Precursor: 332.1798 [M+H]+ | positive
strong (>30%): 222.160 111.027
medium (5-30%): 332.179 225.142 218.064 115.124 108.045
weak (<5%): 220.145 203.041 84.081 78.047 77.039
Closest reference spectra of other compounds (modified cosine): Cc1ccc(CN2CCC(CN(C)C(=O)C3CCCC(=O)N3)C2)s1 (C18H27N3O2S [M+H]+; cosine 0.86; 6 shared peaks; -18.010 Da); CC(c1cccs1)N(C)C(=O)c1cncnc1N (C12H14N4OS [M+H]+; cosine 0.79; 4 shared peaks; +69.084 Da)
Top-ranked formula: C18H25N3OS
Which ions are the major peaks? 222.160 C12H20N3O+; 115.124 C6H15N2+; 111.027 C6H7S+
Sum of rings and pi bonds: 8
2D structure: Cc1ccc(CN2CCC(CN(C)C(=O)c3c[nH]cc3C)C2)s1
Instrument: Bruker timsTOF Pro 2
Collision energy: stepped 20/40/60 eV
CCS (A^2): 178.7
